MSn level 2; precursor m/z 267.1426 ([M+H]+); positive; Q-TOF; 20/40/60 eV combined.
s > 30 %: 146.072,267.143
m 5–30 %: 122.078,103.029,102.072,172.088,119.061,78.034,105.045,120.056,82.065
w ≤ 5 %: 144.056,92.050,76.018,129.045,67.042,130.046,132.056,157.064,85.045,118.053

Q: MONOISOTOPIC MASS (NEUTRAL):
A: 266.1343
Q: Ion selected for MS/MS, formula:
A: C13H17F2N4+
Q: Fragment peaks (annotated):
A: 172.088 C10H10N3+; 146.072 C8H8N3+; 122.078 C5H10F2N+; 103.029 C6H3N2+; 102.072 C5H9FN+
Q: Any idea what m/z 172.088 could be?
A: C10H10N3+
Q: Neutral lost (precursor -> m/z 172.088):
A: C3H7F2N
Q: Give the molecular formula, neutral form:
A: C13H16F2N4
Q: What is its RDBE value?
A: 7
Q: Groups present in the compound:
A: tertiary amine; aniline nitrogen; nitrile; pyridine; piperazine
Q: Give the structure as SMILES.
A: CC(F)(F)CN1CCN(c2ncccc2C#N)CC1
